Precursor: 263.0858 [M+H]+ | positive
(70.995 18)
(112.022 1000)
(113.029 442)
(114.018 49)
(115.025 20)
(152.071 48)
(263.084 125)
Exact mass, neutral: 262.0776. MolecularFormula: C13H14N2O2S. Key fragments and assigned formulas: 152.071 C8H10NO2+; 113.029 C5H7NS+; 112.022 C5H6NS+. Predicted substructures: amide, benzene ring, thiazole. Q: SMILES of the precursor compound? CC(=O)Nc1ccc(OCc2cnc(C)s2)cc1. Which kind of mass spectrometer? Bruker timsTOF Pro 2. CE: 20 eV. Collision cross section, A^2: 150.6.
